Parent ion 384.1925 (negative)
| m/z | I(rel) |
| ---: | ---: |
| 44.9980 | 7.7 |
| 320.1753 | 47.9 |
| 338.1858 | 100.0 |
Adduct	[M+HCOO]-
Neutral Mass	339.1947
Formula	C20H25N3O2
Instrument	Orbitrap ID-X
Collision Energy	20% (normalized)
